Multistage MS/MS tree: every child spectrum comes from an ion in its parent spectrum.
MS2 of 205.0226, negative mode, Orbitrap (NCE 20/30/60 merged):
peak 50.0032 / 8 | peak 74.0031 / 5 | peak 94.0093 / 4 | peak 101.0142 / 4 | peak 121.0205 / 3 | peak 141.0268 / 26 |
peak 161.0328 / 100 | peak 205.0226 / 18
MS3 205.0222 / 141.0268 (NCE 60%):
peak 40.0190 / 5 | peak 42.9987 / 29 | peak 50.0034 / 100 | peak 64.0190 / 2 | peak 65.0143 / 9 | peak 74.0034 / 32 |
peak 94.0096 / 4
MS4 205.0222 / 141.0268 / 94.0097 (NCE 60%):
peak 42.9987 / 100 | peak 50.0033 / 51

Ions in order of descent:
C7H4F3N2O2-, minus CHFO2 gives C6H3F2N2-, minus CH2FN gives C5HFN-
1. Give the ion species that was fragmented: [M-H]-
2. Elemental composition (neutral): C7H5F3N2O2
3. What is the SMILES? Nc1ccc(C(F)(F)F)nc1C(=O)O
